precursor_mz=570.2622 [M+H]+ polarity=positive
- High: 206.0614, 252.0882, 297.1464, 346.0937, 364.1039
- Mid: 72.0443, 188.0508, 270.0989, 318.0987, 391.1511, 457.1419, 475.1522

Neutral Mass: 569.2551
Formula: C31H32FN7O3
Fragments: 297.1464 C15H17N6O+, 206.0614 C11H9FNO2+, 188.0508 C11H7FNO+
Smiles: CN(C)C(=O)c1cc2cnc(Nc3ccc(NC(=O)C4(C(=O)Nc5ccc(F)cc5)CC4)cc3)nc2n1C1CCCC1
Name: CDK9-IN-8
Instrument: Orbitrap ID-X
Collision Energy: NCE 45
